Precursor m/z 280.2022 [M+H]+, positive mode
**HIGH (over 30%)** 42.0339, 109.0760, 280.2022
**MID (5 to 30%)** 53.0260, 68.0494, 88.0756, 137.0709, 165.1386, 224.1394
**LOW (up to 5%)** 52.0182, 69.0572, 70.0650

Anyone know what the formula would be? C15H25N3O2. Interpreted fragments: 109.0760 C6H9N2+, 68.0494 C4H6N+, 42.0339 C2H4N+. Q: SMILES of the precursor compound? Cc1nn(CC(C)C)c(C)c1CC(=O)N1CC(C)(O)C1. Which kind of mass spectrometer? Orbitrap ID-X, MSn scans merged into one pseudo-MS2. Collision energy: stepped or merged NCE 20/40/45/60.
